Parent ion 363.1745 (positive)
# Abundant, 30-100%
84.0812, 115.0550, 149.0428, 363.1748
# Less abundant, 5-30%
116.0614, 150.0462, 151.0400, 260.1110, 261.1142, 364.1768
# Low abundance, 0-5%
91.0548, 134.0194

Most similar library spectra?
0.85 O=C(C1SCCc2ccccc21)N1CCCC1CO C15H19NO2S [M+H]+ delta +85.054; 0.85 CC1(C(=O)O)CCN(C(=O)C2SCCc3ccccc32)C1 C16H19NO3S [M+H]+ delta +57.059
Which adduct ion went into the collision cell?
[M+H]+
Candidate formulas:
C19H26N2O3S (+2.2 ppm), C13H28F2N2O5S (-4.1 ppm), C15H30F3O2PS (+4.4 ppm), C10H26N4O10 (+6.4 ppm), C16H22N6O4 (-8.4 ppm); 73 CHNOPSFCl formulas within 10 ppm
Deduce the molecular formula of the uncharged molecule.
C19H26N2O3S
Which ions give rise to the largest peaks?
260.1110 C15H18NOS+, 149.0428 C9H9S+, 115.0550 C9H7+, 84.0812 C5H10N+
Deduced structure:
CCN(CC(=O)O)C1CCN(C(=O)C2SCCc3ccccc32)CC1
Instrument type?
Bruker timsTOF Pro 2
Energy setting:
stepped 20/40/60 eV
CCS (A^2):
187.4
